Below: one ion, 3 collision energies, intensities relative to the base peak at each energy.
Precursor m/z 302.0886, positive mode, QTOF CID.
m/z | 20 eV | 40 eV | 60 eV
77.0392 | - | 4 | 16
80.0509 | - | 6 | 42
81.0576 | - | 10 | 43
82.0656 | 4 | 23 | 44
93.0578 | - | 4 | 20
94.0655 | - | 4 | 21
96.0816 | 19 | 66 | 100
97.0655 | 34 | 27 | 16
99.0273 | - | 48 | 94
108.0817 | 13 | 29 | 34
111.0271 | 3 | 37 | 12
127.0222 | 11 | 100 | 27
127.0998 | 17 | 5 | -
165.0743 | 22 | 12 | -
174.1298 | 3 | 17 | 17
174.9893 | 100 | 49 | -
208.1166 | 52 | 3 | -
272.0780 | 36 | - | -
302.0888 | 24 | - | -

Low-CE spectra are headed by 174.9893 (C6H7O2S2+); high-CE spectra are headed by 96.0816 (C6H10N+).
1. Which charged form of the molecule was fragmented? [M+H-H2O]+
2. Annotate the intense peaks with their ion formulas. 272.0780 C12H18NO2S2+, 174.9893 C6H7O2S2+, 127.0998 C7H13NO+, 111.0271 C6H7S+, 108.0817 C7H10N+, 99.0273 C5H7S+, 97.0655 C6H9O+, 96.0816 C6H10N+
3. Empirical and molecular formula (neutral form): C13H21NO4S2
4. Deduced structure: Cc1cc(S(=O)(=O)N(C)CC2(O)CCOCC2)sc1C
